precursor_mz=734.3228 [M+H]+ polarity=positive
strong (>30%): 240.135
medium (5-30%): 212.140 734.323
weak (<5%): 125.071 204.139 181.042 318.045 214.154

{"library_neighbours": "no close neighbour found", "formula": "C40H49Cl2N5O4", "class": "Stilbenes", "smiles": "CCOc1cc(C(C)(C)C)ccc1C1=NC(C)(c2ccc(Cl)cc2)C(C)(c2ccc(Cl)cc2)N1C(=O)N1CCN(CC(=O)N2CCOCC2)CC1", "instrument": "Orbitrap ID-X", "collision_energy": "NCE 20%"}
